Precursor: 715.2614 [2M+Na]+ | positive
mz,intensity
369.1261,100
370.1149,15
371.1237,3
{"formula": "C18H22N2O3S", "instrument": "Bruker timsTOF Pro 2", "collision_energy": "40 eV", "ccs": "274.8"}
